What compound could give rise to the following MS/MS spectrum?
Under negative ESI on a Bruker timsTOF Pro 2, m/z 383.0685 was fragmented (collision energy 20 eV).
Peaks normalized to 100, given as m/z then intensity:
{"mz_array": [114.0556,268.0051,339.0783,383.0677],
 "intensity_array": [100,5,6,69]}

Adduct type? [M-H]-. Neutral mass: 384.0755. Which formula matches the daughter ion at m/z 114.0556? C5H8NO2-. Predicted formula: C17H15F3N2O3S. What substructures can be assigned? carboxylic acid, amide, benzene ring, pyrrolidine, thiazole, trifluoromethyl. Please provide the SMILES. O=C(O)C1CCCN1C(=O)Cc1csc(-c2cccc(C(F)(F)F)c2)n1.
